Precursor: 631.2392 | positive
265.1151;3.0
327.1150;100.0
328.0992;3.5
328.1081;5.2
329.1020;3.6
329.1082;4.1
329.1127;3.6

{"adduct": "[2M+Na]+", "formula": "C16H20N2O2S", "groups": "amide, thioether, benzene ring", "smiles": "Cc1ccc(NC(=O)C2CSCN2C(=O)C2CC2)c(C)c1", "instrument": "Bruker timsTOF Pro 2", "collision_energy": "60 eV", "ccs": "245.6"}
